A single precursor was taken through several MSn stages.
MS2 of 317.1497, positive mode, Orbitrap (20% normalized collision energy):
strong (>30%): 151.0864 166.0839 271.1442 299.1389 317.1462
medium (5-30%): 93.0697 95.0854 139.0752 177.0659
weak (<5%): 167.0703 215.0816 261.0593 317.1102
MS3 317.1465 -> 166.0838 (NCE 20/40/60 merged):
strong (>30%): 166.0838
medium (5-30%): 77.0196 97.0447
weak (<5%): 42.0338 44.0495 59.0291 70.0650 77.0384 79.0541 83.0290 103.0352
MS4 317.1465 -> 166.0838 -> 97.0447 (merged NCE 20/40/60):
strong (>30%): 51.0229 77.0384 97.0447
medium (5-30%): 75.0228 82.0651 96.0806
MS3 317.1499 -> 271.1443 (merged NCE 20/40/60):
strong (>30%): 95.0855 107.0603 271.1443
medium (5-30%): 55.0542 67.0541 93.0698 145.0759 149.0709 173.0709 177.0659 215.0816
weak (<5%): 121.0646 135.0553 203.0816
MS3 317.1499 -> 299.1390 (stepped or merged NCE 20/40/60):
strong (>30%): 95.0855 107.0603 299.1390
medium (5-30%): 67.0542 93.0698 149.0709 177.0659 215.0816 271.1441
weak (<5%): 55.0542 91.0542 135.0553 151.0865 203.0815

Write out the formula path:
C17H21N2O4+ -(CH2O2)-> C16H19N2O2+
C17H21N2O4+ -(H2O)-> C17H19N2O3+
Question: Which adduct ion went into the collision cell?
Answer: [M+H]+
Question: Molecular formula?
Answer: C17H20N2O4
Question: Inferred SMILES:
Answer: CC(=O)Nc1ccc(NC(=O)C2CC(C)=CCC2C(=O)O)cc1
